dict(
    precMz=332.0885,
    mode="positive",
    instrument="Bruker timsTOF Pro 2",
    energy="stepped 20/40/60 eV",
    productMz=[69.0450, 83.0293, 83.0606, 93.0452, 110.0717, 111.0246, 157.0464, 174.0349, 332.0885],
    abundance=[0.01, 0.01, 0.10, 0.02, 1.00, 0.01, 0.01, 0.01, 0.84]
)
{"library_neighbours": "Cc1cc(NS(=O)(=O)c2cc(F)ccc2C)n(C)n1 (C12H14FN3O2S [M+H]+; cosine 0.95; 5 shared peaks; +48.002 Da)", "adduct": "[M+H]+", "formula": "C13H15F2N3O3S", "fragments": "110.0717 C5H8N3+, 83.0606 C4H7N2+", "smiles": "Cc1cc(NS(=O)(=O)c2ccc(OCC(F)F)cc2)n(C)n1", "name": "4-(2,2-difluoroethoxy)-N-(1,3-dimethyl-1H-pyrazol-5-yl)benzene-1-sulfonamide"}
